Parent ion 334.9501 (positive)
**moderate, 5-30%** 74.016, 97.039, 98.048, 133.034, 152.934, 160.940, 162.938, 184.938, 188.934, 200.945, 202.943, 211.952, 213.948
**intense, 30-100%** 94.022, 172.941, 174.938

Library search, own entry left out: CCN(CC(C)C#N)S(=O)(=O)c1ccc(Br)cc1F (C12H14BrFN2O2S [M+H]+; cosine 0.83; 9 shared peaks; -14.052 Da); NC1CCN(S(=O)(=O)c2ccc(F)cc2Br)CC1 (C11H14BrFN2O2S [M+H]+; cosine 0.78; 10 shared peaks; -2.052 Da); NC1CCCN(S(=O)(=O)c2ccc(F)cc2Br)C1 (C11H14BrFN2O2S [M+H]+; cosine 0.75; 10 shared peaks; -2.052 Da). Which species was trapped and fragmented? [M+H]+. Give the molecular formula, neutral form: C10H8BrFN2O3S. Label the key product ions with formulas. 172.941 C6H3BrF+, 97.039 C4H5N2O+, 94.022 C6H3F+. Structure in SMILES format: Cc1cc(NS(=O)(=O)c2c(F)cccc2Br)no1. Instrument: Bruker timsTOF Pro 2. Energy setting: 60 eV. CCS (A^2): 155.7.
